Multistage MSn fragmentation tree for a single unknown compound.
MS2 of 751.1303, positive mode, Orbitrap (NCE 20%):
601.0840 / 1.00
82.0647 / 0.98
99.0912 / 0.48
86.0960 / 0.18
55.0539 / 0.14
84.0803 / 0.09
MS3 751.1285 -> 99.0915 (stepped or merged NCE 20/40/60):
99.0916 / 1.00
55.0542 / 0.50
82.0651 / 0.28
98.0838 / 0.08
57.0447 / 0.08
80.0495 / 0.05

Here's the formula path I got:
C33H32Cl2F3N6O3S2+ -(C28H21Cl2F3N4O3S2)-> C5H11N2+
Adduct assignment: [M+H]+
Identify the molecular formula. C33H31Cl2F3N6O3S2
Title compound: CB1-IN-1
In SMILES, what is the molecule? O=C(NN1CCCCC1)c1nn(-c2ccc(Cl)cc2Cl)c(-c2ccc(C#Cc3ccc(C(F)(F)F)cc3)s2)c1CNS(=O)(=O)N1CCCC1
